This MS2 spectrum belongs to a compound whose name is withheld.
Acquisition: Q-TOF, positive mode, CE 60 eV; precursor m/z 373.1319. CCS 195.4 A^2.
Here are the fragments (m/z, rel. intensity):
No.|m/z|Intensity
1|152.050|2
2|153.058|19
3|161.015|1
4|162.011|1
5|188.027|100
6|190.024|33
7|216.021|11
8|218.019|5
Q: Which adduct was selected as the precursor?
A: [M+H]+
Q: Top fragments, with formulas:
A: 216.021 C12H7ClNO+; 188.027 C11H7ClN+; 153.058 C11H7N+
Q: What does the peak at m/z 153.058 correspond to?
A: C11H7N+
Q: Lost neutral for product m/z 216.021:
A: C8H15NO2
Q: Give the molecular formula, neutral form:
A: C20H21ClN2O3
Q: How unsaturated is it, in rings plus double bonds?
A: 11
Q: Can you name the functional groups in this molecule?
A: amide, benzene ring, pyridine, morpholine, aryl chloride
Q: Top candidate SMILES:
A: O=C(c1cc(-c2ccccn2)ccc1Cl)N1CCOC2(CCOCC2)C1
